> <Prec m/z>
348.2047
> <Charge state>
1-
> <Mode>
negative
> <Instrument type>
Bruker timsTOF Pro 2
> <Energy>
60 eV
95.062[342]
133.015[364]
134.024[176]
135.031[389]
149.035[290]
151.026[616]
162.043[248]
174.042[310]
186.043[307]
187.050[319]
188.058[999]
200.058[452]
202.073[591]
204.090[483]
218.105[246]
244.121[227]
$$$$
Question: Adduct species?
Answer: [M-H]-
Question: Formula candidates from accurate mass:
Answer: C17H27N5O3 (+1.7 ppm), C17H35NO2S2 (+3.0 ppm), C11H28N9O2P (+4.6 ppm), C22H27N3O (-9.8 ppm); 19 CHNOPSFCl formulas within 10 ppm
Question: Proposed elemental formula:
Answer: C17H27N5O3
Question: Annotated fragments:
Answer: 204.090 C9H10N5O-, 202.073 C9H8N5O-, 188.058 C8H6N5O-
Question: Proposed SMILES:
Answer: CC(C)(C)n1ncc2c(=O)[nH]c(N3CC(COC)OC(C)(C)C3)nc21
